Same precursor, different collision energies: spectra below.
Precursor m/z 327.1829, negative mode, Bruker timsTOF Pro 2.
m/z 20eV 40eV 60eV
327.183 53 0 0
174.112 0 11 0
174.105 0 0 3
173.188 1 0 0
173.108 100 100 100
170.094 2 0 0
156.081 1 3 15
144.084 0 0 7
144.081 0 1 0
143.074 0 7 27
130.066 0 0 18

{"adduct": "[M-H]-", "fragments": "173.108 C11H13N2-, 156.081 C11H10N-, 143.074 C10H9N-, 130.066 C9H8N-", "formula": "C18H24N4O2", "smiles": "C1(NC(=O)NCCc2c[nH]c3c(C)cccc23)CCC(=O)N(C)C1", "name": "3-[2-(7-methyl-1H-indol-3-yl)ethyl]-1-(1-methyl-6-oxopiperidin-3-yl)urea"}
